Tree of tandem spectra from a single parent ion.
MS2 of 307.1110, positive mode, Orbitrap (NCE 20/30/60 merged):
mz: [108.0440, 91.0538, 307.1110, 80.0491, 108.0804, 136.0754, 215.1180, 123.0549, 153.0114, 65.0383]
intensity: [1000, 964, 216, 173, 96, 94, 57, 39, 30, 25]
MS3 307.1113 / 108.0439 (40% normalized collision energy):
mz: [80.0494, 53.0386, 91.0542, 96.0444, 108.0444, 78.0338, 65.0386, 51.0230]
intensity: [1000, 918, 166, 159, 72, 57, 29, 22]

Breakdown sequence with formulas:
C15H19N2O3S+, minus C9H13NO2S gives C6H6NO+
{"adduct": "[M+H]+", "formula": "C15H18N2O3S", "name": "N-[(2-ETHOXYPYRIDIN-3-YL)METHYL]-1-PHENYLMETHANESULFONAMIDE", "smiles": "CCOc1ncccc1CNS(=O)(=O)Cc1ccccc1"}
